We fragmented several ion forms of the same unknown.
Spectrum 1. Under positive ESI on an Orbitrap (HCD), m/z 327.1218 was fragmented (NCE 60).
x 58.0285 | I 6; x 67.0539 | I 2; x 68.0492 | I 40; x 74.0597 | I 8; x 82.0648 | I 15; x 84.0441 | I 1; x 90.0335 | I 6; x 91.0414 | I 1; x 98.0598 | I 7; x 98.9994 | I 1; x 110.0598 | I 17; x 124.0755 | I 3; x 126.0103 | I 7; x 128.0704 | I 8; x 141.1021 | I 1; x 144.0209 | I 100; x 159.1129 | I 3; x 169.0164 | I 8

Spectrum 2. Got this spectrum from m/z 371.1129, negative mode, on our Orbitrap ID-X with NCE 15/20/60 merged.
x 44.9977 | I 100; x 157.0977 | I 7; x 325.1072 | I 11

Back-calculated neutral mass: 326.1145 from 327.1218 as [M+H]+, 326.1147 from 371.1129 as [M+HCOO]-.
Composition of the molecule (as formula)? C14H19ClN4O3
Q: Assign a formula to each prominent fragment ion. from the [M+HCOO]- precursor, 325.1072 C14H18ClN4O3-, 157.0977 C7H13N2O2-
Known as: rac-(3R,4S)-N-[(3-chloropyridin-2-yl)methyl]-3-hydroxy-4-[(methylcarbamoyl)methyl]pyrrolidine-1-carboxamide
In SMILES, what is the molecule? CNC(=O)CC1CN(C(=O)NCc2ncccc2Cl)CC1O
